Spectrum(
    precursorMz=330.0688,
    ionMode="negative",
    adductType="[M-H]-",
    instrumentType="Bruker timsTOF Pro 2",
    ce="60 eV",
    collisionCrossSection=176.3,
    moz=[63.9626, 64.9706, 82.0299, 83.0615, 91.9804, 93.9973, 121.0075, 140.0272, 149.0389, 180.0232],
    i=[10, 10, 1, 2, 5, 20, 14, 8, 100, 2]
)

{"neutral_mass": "331.0757", "precursor_ion": "C13H17ClN3O3S-", "fragments": "149.0389 C4H9N2O2S-; 121.0075 C2H5N2O2S-; 93.9973 CH4NO2S-", "formula": "C13H18ClN3O3S", "rdbe": "6", "groups": "amide; sulfonamide; benzene ring; aryl chloride", "smiles": "Cc1ccc(NC(=O)CN2CCCN(C)S2(=O)=O)cc1Cl"}
